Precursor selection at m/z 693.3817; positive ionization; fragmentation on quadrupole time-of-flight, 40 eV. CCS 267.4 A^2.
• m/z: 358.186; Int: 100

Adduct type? [2M+Na]+
State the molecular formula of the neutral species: C16H25N5O3
Degree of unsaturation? 7
